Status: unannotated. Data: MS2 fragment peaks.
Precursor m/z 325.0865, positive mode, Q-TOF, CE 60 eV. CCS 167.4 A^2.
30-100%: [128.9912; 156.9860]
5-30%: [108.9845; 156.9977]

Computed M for [M+H]+: 325.0865 - 1.0073 = 324.0792
formula_candidates=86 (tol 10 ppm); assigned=C14H14ClFN4O2; error=+0.9 ppm; rdbe=9
Product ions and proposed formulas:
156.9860 C7H3ClFO+, loss of C7H12N4O
128.9912 C6H3ClF+, loss of C8H12N4O2
108.9845 C6H2Cl+, loss of C8H13FN4O2
Here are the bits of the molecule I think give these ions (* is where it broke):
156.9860 *C(=O)c1ccc(F)cc1Cl
128.9912 *c1ccc(F)cc1Cl
108.9845 *c1ccc(*)c(Cl)c1
These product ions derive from O=C(c1ccc(F)cc1Cl)N1CCC(n2cn[nH]c2=O)CC1, molecular formula C14H14ClFN4O2.
